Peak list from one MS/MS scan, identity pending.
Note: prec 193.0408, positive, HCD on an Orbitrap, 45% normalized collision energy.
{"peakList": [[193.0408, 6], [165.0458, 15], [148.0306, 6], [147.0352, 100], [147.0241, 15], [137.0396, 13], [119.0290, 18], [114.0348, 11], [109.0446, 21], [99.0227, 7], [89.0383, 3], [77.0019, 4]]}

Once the [M+H]+ adduct is accounted for, M = 193.0408 - 1.0073 = 192.0335 Da.
Candidates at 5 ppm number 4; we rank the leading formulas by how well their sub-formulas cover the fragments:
C9H5FN2O2 +0.1 ppm, 97%
C10H9O2P -2.6 ppm, 61%
C11H9ClO -3.5 ppm, 14%
Since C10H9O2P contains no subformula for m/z 109.0446, and C9H5FN2O2 yields C7H6F+, the latter is preferred.
Fragments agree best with C9H5FN2O2, which has 8 rings plus double bonds and a +0.1 ppm error.
Assigned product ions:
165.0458 C8H6FN2O+, loss of carbon monoxide (CO)
147.0352 C8H4FN2+, loss of formic acid (or H2O + CO) (CH2O2)
109.0446 C7H6F+, loss of C2N2O2; fluorobenzyl
Cleaved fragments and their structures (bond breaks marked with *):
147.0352 *c1cc2ccc(F)cc2nn1
These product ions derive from O=C(O)c1cc2ccc(F)cc2nn1, molecular formula C9H5FN2O2.
